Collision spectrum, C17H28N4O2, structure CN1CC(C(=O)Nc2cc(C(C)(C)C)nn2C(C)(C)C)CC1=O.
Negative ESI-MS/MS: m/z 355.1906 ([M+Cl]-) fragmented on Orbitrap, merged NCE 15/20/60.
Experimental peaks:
major (30-100%): m/z 138.1032, 319.2138
moderate (5-30%): m/z 124.0399, 263.1512
minor (0-5%): m/z 164.0824
